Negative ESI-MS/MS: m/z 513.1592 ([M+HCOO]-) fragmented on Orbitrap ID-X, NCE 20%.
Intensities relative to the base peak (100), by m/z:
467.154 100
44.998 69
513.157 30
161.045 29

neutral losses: CH2O2 (formic acid from the adduct) to 467.154
formula: C22H28O11
smiles: COc1c2c(cc3oc(COC4OC(CO)C(O)C(O)C4O)cc(=O)c13)OC(C(C)(C)O)C2
name: Prim-O-glucosylcimifugin
main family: Apiaceae
